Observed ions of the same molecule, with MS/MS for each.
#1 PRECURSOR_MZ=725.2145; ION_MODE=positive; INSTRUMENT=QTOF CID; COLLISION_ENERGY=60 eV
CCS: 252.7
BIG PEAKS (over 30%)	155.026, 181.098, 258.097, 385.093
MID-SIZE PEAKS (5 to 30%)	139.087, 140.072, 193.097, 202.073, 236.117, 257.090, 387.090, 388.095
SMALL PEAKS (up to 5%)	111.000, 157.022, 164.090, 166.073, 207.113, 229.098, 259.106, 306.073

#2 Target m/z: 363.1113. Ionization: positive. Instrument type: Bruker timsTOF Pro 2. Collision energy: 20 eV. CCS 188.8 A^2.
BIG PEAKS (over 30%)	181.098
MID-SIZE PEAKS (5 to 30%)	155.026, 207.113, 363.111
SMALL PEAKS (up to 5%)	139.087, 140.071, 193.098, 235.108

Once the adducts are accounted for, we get 362.1036 from 725.2145 as [2M+H]+, 362.1040 from 363.1113 as [M+H]+.
Formula: C18H19ClN2O4. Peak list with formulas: from the [M+H]+ precursor, 235.108 C12H15N2O3+, 207.113 C11H15N2O2+, 193.098 C10H13N2O2+, 181.098 C9H13N2O2+, 155.026 C8H8ClO+. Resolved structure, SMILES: COc1ccc(NC(C)=O)cc1NC(=O)C(C)Oc1cccc(Cl)c1.
